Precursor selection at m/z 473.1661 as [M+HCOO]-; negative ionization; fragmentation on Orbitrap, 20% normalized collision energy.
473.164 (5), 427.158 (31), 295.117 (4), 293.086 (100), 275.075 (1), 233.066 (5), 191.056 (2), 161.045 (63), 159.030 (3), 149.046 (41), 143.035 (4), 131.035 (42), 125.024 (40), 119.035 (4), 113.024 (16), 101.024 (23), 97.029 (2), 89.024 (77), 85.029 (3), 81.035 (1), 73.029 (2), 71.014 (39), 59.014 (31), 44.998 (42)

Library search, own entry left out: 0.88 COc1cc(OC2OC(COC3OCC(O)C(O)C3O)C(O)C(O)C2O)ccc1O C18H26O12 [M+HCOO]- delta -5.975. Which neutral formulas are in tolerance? C20H28O10 (-0.8 ppm), C15H25N8O5P (-1.5 ppm), C15H25FN10S2 (-2.4 ppm), C11H28ClF3N8O2S (-4.1 ppm), C20H32Cl2F2O3 (-4.1 ppm); 86 CHNOPSFCl formulas within 5 ppm. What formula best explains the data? C20H28O10. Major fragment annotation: 161.045 C6H9O5-, 149.046 C5H9O5-, 131.035 C5H7O4-, 89.024 C3H5O3-, 44.998 CHO2-. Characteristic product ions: 113.024 = hexuronic-acid or hexose ring fragment; 59.014 = acetate or sugar cross-ring ion. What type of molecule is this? Fatty acyl glycosides. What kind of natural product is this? Shikimates and Phenylpropanoids / Phenylpropanoids (C6-C3). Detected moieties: alcohol, glycoside, benzene ring. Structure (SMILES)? OCC1OC(OCC2OC(OCC=Cc3ccccc3)C(O)C(O)C2O)C(O)C1O. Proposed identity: Rosarin. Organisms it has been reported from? Rhodiola rosea, Rhodiola sachalinensis, Rhodiola crenulata, among others.
